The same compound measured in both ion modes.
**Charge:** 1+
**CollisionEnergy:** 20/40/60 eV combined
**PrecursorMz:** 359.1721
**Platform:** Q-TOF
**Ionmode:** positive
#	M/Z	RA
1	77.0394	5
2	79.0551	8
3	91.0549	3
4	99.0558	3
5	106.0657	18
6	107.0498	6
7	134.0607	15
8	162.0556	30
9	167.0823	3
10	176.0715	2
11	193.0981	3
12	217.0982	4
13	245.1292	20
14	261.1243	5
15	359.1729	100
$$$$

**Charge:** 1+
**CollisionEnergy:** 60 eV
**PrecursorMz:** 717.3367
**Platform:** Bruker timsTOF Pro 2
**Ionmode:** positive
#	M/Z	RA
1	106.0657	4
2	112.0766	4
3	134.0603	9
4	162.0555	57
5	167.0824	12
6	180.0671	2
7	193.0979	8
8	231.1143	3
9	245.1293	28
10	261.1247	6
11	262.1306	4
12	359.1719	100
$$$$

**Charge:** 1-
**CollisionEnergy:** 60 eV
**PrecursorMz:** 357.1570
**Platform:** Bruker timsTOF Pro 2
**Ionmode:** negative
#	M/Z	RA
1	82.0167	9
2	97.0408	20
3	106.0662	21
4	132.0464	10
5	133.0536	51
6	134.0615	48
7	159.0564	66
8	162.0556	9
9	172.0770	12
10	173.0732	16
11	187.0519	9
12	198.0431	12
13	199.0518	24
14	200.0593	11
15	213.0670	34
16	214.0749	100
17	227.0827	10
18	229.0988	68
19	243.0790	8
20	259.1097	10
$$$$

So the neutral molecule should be 358.1648 from 359.1721 as [M+H]+, 358.1647 from 717.3367 as [2M+H]+, 358.1643 from 357.1570 as [M-H]-.
- From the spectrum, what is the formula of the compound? C18H22N4O4
- MS2 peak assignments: from the [M-H]- precursor, 229.0988 C13H13N2O2-, 214.0749 C12H10N2O2-, 213.0670 C12H9N2O2-, 159.0564 C9H7N2O-, 134.0615 C8H8NO-
- What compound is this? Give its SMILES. CN(C(=O)c1cc(C2CC2)[nH]c(=O)c1)C1COCC1Oc1cnn(C)c1
